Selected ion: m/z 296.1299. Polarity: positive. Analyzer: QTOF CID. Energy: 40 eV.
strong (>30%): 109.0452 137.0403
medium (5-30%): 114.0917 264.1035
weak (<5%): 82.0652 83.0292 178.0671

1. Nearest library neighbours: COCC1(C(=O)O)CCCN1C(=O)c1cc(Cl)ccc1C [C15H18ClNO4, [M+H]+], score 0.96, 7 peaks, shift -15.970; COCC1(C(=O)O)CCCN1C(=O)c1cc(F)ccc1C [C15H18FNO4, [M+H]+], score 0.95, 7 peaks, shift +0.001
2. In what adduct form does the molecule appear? [M+H]+
3. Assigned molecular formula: C15H18FNO4
4. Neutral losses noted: CH4O (methanol) to 264.1035
5. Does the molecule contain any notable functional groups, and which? carboxylic acid; amide; methoxy; benzene ring; pyrrolidine; aryl fluoride
6. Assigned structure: COCC1(C(=O)O)CCCN1C(=O)c1cccc(F)c1C
